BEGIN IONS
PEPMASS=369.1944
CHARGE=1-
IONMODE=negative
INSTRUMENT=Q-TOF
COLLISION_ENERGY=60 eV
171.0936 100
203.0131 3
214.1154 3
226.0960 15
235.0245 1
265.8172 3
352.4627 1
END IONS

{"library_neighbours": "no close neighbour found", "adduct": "[M-H]-", "formula": "C20H26N4O3", "smiles": "CC(=O)N1CC(O)CC1C(=O)NC(C)c1ccc(-n2nc(C)cc2C)cc1"}
